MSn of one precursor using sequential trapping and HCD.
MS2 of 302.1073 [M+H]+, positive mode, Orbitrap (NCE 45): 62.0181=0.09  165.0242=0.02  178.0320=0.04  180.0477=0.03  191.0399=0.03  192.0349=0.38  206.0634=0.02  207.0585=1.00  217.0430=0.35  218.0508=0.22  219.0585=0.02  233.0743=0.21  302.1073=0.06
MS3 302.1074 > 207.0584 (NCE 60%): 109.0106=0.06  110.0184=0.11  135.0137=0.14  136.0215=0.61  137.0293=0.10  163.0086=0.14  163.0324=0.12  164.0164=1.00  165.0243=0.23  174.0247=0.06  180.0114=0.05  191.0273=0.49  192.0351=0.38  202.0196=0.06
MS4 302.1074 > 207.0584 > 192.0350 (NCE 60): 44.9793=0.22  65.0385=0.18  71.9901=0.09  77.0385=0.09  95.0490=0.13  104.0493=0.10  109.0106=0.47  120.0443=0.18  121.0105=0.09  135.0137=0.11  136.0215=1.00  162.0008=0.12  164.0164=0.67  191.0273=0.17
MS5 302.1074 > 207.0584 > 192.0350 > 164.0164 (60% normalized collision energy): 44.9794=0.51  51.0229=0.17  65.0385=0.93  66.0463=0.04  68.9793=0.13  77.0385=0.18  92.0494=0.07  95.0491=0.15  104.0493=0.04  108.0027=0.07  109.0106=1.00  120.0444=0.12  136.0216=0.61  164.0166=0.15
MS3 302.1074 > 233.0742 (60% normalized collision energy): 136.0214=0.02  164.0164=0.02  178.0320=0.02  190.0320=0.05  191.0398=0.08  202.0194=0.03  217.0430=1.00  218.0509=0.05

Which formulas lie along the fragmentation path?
C14H16N5OS+ -(C4H5N3)-> C10H11N2OS+ -(CH3)-> C9H8N2OS+ -(CH2N)-> C8H6NOS+
C14H16N5OS+ -(C2H3N3)-> C12H13N2OS+
Question: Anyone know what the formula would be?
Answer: C14H15N5OS
Question: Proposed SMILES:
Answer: COc1ccc(C)c2sc(N3CC(n4nccn4)C3)nc12
Question: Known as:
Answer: 4-methoxy-7-methyl-2-[3-(2H-1,2,3-triazol-2-yl)azetidin-1-yl]-1,3-benzothiazole
